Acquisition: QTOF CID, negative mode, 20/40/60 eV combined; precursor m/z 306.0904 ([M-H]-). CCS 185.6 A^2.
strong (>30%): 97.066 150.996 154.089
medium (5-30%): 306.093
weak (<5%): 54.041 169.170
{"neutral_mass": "307.0975", "formula": "C16H18ClNO3", "smiles": "C1CCCC1(CO)CNC(=O)c1cc2cc(Cl)ccc2o1"}
